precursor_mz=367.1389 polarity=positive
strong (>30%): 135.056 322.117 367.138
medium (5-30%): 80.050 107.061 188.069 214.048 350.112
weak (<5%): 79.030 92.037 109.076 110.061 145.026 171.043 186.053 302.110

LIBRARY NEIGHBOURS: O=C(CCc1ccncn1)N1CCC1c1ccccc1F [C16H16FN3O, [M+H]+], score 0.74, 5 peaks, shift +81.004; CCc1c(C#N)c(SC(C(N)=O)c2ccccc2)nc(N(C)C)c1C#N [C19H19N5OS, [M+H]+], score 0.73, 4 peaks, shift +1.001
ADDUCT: [M+H]+
NEUTRAL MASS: 366.1304
FORMULA: C17H17F3N4O2
FRAGMENTS: 322.117 C16H15F3N3O+; 188.069 C9H9F3N+; 135.056 C7H7N2O+
SMILES: CC(NC(=O)c1cnn2c1CCC2)(C(N)=O)c1cccc(C(F)(F)F)c1
INSTRUMENT: Bruker timsTOF Pro 2
COLLISION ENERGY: 20/40/60 eV combined
CCS: 258.1
